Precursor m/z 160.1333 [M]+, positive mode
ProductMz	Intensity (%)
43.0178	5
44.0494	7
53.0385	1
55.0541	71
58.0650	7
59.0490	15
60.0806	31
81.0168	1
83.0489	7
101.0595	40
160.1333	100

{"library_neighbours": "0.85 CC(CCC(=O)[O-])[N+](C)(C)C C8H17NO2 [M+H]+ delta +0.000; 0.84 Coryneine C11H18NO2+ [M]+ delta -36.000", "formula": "C8H18NO2+", "fragments": "101.0595 C5H9O2+, 60.0806 C3H10N+, 55.0541 C4H7+", "diagnostic_ions": "60.0806 = protonated trimethylamine, 58.0650 = dimethyliminium", "class": "Fatty Acyls", "name": "delta-Valerobetaine", "smiles": "C[N+](C)(C)CCCCC(=O)O", "instrument": "Orbitrap ID-X", "collision_energy": "NCE 20/45/60 merged"}
